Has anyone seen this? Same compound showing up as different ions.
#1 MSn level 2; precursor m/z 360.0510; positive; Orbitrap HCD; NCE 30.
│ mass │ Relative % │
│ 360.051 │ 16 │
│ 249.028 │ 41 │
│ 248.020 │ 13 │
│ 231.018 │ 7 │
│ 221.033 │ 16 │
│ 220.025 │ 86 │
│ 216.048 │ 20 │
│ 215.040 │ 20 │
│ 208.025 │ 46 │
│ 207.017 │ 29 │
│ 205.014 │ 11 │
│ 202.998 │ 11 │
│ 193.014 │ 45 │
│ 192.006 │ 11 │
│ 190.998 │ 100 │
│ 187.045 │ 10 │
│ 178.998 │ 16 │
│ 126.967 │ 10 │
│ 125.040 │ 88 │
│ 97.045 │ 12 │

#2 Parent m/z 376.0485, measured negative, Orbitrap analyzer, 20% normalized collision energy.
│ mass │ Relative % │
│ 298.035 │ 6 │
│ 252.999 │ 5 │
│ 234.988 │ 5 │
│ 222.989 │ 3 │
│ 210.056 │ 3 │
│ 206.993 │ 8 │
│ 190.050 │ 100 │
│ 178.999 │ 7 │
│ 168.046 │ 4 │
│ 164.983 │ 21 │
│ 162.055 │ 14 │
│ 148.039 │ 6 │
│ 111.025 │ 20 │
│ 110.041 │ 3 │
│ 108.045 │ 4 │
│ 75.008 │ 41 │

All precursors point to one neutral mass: 377.0543 from 360.0510 as [M+H-H2O]+, 377.0558 from 376.0485 as [M-H]-.
Elemental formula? C18H16FNO3S2
Top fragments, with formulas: from the [M-H]- precursor, 178.999 C9H7S2-
Proposed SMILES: N(CC(O)c1ccc(-c2cccs2)s1)C(=O)COc1ccccc1F
